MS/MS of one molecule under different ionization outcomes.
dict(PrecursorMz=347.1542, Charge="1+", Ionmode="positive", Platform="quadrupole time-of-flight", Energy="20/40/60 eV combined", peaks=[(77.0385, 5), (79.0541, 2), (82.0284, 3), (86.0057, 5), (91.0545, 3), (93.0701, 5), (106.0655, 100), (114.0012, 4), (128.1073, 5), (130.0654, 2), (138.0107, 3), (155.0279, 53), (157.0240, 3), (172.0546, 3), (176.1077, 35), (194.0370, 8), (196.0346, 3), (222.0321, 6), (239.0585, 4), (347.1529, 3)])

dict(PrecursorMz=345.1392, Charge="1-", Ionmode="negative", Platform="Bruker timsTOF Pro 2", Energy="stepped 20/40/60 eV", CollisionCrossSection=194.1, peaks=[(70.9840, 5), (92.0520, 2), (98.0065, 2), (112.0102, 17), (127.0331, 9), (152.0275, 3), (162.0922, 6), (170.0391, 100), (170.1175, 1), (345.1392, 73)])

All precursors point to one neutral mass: 346.1469 from 347.1542 as [M+H]+; 346.1465 from 345.1392 as [M-H]-.
- Chemical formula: C17H22N4O2S
- Assign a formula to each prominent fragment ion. from the [M-H]- precursor, 170.0391 C6H8N3OS-, 162.0922 C10H12NO-, 127.0331 C5H7N2S-, 112.0102 C4H4N2S-
- Translate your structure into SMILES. CCCC(=O)Nc1ccc(CNC(=O)c2c(C)nsc2NC)cc1
